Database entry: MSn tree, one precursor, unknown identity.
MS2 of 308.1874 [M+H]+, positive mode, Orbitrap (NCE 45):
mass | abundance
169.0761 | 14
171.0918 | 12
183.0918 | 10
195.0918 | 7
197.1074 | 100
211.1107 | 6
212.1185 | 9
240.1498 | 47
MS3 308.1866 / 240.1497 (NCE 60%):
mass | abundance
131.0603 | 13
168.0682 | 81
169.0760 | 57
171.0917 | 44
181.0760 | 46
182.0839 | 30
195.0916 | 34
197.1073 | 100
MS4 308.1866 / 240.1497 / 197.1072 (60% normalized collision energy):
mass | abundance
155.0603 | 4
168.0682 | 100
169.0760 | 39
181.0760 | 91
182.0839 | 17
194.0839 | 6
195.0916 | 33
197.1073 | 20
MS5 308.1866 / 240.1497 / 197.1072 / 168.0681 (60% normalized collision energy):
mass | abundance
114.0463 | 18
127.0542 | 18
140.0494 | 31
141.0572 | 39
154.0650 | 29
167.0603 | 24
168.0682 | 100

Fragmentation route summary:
C18H22N5+, minus C3H4N2 gives C15H18N3+, minus C2H5N gives C13H13N2+, minus C2H5 gives C11H8N2+
Based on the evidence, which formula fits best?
C18H21N5
Please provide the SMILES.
c1cnc2nc(C3CCN(CCn4cccn4)CC3)ccc2c1
